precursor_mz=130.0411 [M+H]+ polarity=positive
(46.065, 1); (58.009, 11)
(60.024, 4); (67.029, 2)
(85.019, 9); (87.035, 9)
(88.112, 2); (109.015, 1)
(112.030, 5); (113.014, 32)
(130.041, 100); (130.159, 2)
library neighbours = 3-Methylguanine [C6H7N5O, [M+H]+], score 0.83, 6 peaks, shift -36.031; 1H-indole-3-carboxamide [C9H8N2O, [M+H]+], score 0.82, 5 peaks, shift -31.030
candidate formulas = C4H4FN3O (-0.1 ppm)
formula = C4H4FN3O
smiles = Nc1[nH]c(=O)ncc1F
name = 5-Fluorocytosine
instrument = Orbitrap ID-X
collision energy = merged NCE 20/45/60
